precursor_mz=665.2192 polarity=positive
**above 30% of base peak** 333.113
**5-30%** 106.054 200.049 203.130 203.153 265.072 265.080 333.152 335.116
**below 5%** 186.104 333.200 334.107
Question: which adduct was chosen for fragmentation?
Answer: [2M+H]+
Question: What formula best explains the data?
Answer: C14H16N6O2S
Question: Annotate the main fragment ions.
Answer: 333.113 C14H17N6O2S+; 203.130 C11H15N4+; 200.049 C7H10N3O2S+; 186.104 C11H12N3+
Question: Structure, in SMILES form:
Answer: c1(S(=O)(=O)N2CCCC(c3nnc4ccccn34)C2)c[nH]cn1
Question: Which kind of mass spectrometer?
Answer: Bruker timsTOF Pro 2
Question: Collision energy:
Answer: 60 eV
